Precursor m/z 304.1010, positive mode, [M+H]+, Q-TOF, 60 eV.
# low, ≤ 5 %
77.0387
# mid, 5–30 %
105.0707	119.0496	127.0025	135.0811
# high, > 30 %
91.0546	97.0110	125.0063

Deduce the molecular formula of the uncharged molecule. C16H17NO3S. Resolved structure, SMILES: COC(=O)C(NC(=O)c1ccc(C)s1)c1ccc(C)cc1.
